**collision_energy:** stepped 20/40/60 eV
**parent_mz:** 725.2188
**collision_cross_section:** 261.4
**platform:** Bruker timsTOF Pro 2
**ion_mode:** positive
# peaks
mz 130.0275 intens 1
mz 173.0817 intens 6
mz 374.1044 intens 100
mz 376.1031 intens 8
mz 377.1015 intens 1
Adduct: [2M+Na]+
Exact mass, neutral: 351.1140
Neutral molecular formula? C17H21NO5S
Structure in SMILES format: CCCOc1ccccc1NS(=O)(=O)c1cc(OC)ccc1OC
Can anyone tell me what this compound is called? 2,5-dimethoxy-N-(2-propoxyphenyl)benzene-1-sulfonamide
